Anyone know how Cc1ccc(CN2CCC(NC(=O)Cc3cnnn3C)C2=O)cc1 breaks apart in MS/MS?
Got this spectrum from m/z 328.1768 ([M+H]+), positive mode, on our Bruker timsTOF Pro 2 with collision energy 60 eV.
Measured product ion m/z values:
ProductMz	rel. int.	ion
68.0502	32	C4H6N+
77.0393	234	C6H5+
79.0549	201	C6H7+
82.0294	59	C4H4NO+
96.0450	23	C5H6NO+
103.0547	181	C8H7+
105.0703	1000	C8H9+
124.0512	262	C5H6N3O+
139.0872	27	C7H11N2O+
Collision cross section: 184.0
